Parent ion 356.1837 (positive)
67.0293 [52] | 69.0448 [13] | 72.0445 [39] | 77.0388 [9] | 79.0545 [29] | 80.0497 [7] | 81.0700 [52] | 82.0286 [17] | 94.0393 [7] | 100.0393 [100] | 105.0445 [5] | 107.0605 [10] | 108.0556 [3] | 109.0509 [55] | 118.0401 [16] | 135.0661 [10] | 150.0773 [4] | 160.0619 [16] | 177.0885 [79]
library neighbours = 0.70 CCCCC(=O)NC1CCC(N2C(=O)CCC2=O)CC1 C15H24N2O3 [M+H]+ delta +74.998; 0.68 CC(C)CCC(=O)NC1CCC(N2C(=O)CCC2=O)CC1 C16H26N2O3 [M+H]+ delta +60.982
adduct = [M+H]+
neutral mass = 355.1757
candidate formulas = C12H24F3N7S (-0.5 ppm), C17H21N7O2 (+2.1 ppm), C25H22FN (+7.9 ppm); 46 CHNOPSFCl formulas within 10 ppm
formula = C17H21N7O2
fragments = 177.0885 C7H9N6+; 109.0509 C4H5N4+; 100.0393 C4H6NO2+; 81.0700 C6H9+; 67.0293 C3H3N2+
name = 1-(4-{[2-amino-6-(1H-pyrazol-1-yl)pyrimidin-4-yl]amino}cyclohexyl)pyrrolidine-2,5-dione
smiles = Nc1nc(NC2CCC(N3C(=O)CCC3=O)CC2)cc(-n2cccn2)n1
instrument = Bruker timsTOF Pro 2
collision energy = 60 eV
ccs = 184.7
